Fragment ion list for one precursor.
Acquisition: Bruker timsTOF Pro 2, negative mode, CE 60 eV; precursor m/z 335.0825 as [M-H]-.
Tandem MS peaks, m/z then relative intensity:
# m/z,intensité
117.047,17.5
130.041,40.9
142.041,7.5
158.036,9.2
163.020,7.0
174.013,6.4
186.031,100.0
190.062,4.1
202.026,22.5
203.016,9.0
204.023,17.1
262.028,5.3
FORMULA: C14H16N4O4S
SMILES: COC(=O)c1cc(C)nc2nc(SCC(=O)N(C)C)[nH]c(=O)c12
NAME: methyl 2-{[(dimethylcarbamoyl)methyl]sulfanyl}-7-methyl-4-oxo-3H,4H-pyrido[2,3-d]pyrimidine-5-carboxylate
